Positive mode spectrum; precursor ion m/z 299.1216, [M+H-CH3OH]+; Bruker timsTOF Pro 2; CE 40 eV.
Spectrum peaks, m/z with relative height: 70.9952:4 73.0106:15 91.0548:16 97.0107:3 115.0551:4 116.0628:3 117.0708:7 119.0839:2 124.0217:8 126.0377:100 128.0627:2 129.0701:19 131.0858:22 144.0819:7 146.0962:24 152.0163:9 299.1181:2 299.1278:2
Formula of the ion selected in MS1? C17H19N2OS+. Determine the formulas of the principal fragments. 152.0163 C7H6NOS+, 146.0962 C10H12N+, 131.0858 C10H11+, 129.0701 C10H9+, 126.0377 C6H8NS+, 124.0217 C6H6NS+, 117.0708 C9H9+, 91.0548 C7H7+. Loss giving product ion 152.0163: C10H13N. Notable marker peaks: 91.0548 = benzyl/tropylium. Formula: C18H22N2O2S. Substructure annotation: amide; methoxy; benzene ring; thiazole. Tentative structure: COC(C)c1nc(C)c(C(=O)N2CCc3ccccc3CC2)s1. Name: 3-[2-(1-methoxyethyl)-4-methyl-1,3-thiazole-5-carbonyl]-2,3,4,5-tetrahydro-1H-3-benzazepine.
